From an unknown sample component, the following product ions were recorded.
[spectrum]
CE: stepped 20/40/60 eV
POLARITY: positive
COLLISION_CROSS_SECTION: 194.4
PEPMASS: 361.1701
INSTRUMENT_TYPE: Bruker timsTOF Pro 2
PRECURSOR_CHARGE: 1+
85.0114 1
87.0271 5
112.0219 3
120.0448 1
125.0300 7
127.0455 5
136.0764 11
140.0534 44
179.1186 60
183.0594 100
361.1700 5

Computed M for [M+H]+: 361.1701 - 1.0073 = 360.1628
Within 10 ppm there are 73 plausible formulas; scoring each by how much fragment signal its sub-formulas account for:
C15H25FN4O3S -0.9 ppm, 98%
C18H24N4O2S +2.3 ppm, 98%
C13H25ClN8S +4.7 ppm, 98%
The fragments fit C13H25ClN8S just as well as C18H24N4O2S, but the true formula is C18H24N4O2S (+2.3 ppm, RDBE 9).
Fragment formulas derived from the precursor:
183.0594 C8H11N2OS+, loss of C10H14N2O
179.1186 C10H15N2O+, loss of C8H10N2OS
140.0534 C7H10NS+, loss of C11H15N3O2
136.0764 C8H10NO+, loss of C10H15N3OS
125.0300 C6H7NS+, loss of C12H18N3O2
Substructure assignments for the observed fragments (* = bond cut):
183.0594 *C(=O)NCCc1ncc(CC)s1
179.1186 *N1CCN(c2ccccc2O)CC1
140.0534 *CCc1ncc(CC)s1
125.0300 *Cc1ncc(CC)s1
Thus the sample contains N-[2-(5-ethyl-1,3-thiazol-2-yl)ethyl]-4-(2-hydroxyphenyl)piperazine-1-carboxamide (C18H24N4O2S), drawn as CCc1cnc(CCNC(=O)N2CCN(c3ccccc3O)CC2)s1.
